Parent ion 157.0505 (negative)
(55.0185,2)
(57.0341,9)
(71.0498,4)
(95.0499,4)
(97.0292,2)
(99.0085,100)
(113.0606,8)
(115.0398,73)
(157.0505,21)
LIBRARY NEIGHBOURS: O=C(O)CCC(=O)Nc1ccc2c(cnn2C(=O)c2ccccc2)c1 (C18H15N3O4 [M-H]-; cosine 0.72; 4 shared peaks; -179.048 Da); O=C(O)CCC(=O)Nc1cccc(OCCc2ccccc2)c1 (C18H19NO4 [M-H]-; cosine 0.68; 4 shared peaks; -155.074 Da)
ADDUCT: [M-H]-
CANDIDATE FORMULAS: C7H10O4 (-0.8 ppm)
FORMULA: C7H10O4
CLASS: Keto acids and derivatives / Medium-chain keto acids and derivatives
SMILES: CC(=O)CC(=O)CCC(=O)O
NAME: 4,6-DIOXOHEPTANOIC ACID
INSTRUMENT: Orbitrap ID-X
COLLISION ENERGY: 15% (normalized)
